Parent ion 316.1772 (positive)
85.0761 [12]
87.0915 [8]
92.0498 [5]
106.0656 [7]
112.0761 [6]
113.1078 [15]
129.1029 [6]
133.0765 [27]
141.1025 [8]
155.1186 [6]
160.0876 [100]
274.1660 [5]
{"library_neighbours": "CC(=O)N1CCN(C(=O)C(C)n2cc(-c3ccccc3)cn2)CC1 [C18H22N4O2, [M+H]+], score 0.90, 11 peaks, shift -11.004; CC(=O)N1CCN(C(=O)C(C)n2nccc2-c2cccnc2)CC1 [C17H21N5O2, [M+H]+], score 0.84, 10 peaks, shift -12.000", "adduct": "[M+H]+", "formula": "C16H21N5O2", "fragments": "160.0876 C9H10N3+, 141.1025 C7H13N2O+, 113.1078 C6H13N2+, 87.0915 C4H11N2+, 85.0761 C4H9N2+", "smiles": "CC(=O)N1CCN(C(=O)C(C)n2cc(-n3cccc3)cn2)CC1", "instrument": "Bruker timsTOF Pro 2", "collision_energy": "40 eV", "ccs": "171.6"}
